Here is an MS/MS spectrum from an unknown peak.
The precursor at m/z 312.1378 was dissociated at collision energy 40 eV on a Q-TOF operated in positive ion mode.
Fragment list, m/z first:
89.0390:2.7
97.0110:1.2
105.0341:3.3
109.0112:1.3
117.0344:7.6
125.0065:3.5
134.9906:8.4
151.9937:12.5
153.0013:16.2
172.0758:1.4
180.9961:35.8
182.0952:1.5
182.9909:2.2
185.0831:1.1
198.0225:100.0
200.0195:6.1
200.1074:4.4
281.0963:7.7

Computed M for [M+H]+: 312.1378 - 1.0073 = 311.1305
10 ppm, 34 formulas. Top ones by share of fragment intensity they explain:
C14H21N3O3S +0.5 ppm, 96%
C11H22FN3O4S -3.2 ppm, 94%
C9H22ClN7OS +3.3 ppm, 84%
C10H21N3O8 -7.5 ppm, 85%
The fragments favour C14H21N3O3S (+0.5 ppm; RDBE 6).
Identify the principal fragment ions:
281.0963 C13H17N2O3S+, loss of methylamine (CH5N)
198.0225 C8H8NO3S+, loss of C6H14N2
180.9961 C8H5O3S+, loss of C6H17N3
153.0013 C7H5O2S+, loss of C7H17N3O
134.9906 C7H3OS+, loss of C7H19N3O2
The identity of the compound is CNC1CCCN(C(=O)c2ccc(C)c(S(N)(=O)=O)c2)C1, formula C14H21N3O3S.
